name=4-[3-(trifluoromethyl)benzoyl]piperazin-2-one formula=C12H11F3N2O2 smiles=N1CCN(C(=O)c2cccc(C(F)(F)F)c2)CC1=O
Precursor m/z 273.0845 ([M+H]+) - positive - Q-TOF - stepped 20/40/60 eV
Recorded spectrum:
abundant, > 30 %: 145.0266 / 173.0220 / 216.0636. less abundant, 5–30 %: 95.0295 / 245.0900 / 253.0787 / 273.0848. low abundance, ≤ 5 %: 125.0198 / 155.0309.
CCS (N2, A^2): 160.1
